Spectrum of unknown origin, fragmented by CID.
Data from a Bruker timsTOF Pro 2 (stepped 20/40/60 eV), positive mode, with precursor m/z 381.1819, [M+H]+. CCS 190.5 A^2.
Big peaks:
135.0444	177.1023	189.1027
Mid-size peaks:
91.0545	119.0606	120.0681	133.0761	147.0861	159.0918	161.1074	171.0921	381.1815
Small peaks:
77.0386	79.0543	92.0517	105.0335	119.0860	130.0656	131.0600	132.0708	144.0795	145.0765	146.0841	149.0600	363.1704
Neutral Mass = 380.1736
Precursor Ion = C22H25N2O4+
Fragments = 189.1027 C11H13N2O+; 177.1023 C10H13N2O+; 135.0444 C8H7O2+
Diagnostic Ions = 91.0545 = benzyl/tropylium
Formula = C22H24N2O4
Rdbe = 12
Groups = amide; lactam; benzene ring
Smiles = CC1(C)Cc2cccc(OCC(=O)Nc3ccccc3N3CCCC3=O)c2O1
Name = 2-[(2,2-dimethyl-2,3-dihydro-1-benzofuran-7-yl)oxy]-N-[2-(2-oxopyrrolidin-1-yl)phenyl]acetamide
